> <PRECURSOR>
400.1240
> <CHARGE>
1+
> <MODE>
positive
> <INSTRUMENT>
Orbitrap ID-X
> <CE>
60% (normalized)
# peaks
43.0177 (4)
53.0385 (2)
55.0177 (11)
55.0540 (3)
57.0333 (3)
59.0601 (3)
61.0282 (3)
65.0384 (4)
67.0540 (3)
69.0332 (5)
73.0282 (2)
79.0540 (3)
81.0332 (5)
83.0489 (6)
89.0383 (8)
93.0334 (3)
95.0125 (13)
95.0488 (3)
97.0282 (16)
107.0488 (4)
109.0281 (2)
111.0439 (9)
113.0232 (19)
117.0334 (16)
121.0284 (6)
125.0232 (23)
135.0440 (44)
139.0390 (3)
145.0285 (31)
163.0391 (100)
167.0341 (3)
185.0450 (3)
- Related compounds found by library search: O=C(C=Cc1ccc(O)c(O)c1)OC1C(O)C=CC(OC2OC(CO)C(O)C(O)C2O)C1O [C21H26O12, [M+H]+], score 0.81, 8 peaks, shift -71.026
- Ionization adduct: [M+NH4]+
- Mass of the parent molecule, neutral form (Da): 382.0900
- Anyone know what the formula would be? C17H18O10
- What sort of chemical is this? Phenylpropanoids and polyketides > Cinnamic acids and derivatives > Hydroxycinnamic acids and derivatives
- Canonical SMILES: O=C(C=Cc1ccc(O)c(O)c1)OC1C(O)C=C(C(=O)O)OC1C(O)CO
